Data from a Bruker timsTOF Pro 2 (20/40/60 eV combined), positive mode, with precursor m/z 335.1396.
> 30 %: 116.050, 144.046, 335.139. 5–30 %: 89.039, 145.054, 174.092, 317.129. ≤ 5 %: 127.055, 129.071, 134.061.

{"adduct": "[M+H]+", "formula": "C20H18N2O3", "groups": "carboxylic acid; amide; nitrile; benzene ring; pyrrolidine", "smiles": "N#CCc1cccc(C(=O)N2CC(C(=O)O)C(c3ccccc3)C2)c1", "name": "rac-(3R,4S)-1-[3-(cyanomethyl)benzoyl]-4-phenylpyrrolidine-3-carboxylic acid"}
